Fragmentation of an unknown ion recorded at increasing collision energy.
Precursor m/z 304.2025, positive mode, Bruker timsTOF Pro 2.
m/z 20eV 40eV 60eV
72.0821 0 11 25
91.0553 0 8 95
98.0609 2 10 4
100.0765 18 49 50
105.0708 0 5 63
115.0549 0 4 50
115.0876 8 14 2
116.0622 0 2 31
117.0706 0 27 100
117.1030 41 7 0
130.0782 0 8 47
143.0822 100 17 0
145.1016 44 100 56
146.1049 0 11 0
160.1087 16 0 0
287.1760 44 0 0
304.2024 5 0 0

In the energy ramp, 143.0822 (C6H11N2O2+) starts as the base peak and 117.0706 (C9H9+) ends as it.
{"adduct": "[M+H]+", "fragments": "287.1760 C17H23N2O2+; 160.1087 C6H14N3O2+; 145.1016 C11H13+; 143.0822 C6H11N2O2+; 130.0782 C10H10+; 117.1030 C5H13N2O+; 117.0706 C9H9+; 116.0622 C9H8+", "formula": "C17H25N3O2", "smiles": "CC(C)(CNC(=O)NC1CCCCc2ccccc21)C(N)=O"}
